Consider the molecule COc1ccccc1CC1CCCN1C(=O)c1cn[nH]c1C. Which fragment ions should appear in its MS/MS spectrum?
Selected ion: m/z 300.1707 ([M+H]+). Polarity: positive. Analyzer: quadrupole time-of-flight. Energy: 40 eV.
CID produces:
mz_array = [91.054, 93.070, 109.040, 121.065, 147.081, 175.112, 192.139]
intensity_array = [144, 30, 999, 398, 38, 74, 200]
Collision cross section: 168.9
